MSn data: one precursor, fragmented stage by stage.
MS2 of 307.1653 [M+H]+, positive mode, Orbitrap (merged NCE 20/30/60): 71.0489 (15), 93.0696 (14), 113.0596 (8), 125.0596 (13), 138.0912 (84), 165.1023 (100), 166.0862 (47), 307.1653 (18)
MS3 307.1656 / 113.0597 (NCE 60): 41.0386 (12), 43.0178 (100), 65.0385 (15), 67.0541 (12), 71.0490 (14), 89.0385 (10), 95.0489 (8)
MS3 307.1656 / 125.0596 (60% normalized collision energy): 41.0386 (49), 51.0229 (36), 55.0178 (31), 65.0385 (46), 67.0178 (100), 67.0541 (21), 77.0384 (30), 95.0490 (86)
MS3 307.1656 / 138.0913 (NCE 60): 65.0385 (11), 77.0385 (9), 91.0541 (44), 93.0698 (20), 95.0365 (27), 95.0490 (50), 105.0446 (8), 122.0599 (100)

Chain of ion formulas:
C16H23N2O4+, minus C10H14N2O2 gives C6H9O2+
C16H23N2O4+, minus C9H14N2O2 gives C7H9O2+
FORMULA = C16H22N2O4
SMILES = C1CC(CC(=O)O)(NC(=O)c2ccc(C(C)C)cn2)CCO1
